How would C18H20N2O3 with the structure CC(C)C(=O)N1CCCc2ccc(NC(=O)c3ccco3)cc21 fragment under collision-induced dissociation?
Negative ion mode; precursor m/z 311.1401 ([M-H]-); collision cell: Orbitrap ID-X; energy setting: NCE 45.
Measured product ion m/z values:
67.018 100 C4H3O-
173.071 68
243.113 22
